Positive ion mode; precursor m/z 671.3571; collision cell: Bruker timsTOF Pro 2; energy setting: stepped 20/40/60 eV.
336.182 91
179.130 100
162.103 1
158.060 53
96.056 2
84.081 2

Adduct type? [2M+H]+. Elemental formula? C19H21N5O. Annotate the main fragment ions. 336.182 C19H22N5O+; 179.130 C9H15N4+; 158.060 C10H8NO+. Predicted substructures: amide; benzene ring; indole; piperidine. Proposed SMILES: Cc1[nH]c2ccccc2c1C(=O)N1CCC(Nc2cccnn2)CC1. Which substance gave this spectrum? N-[1-(2-methyl-1H-indole-3-carbonyl)piperidin-4-yl]pyridazin-3-amine.
